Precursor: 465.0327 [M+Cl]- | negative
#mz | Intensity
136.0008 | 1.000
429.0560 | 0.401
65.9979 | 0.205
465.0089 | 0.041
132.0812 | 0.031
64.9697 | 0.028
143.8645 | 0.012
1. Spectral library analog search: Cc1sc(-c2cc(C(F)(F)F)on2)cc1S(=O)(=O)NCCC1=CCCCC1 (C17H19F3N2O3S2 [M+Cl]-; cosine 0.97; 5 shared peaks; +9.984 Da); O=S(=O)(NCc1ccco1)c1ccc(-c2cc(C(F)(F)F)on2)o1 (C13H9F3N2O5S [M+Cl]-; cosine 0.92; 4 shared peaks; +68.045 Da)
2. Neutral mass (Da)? 430.0633
3. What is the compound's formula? C18H17F3N2O3S2
4. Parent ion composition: C18H17ClF3N2O3S2-
5. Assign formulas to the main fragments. 429.0560 C18H16F3N2O3S2-; 132.0812 C9H10N-; 65.9979 C3NO-
6. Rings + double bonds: 10
7. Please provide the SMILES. Cc1sc(-c2cc(C(F)(F)F)on2)cc1S(=O)(=O)NCC(C)c1ccccc1
8. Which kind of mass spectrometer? Orbitrap ID-X
9. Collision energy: stepped or merged NCE 15/20/60
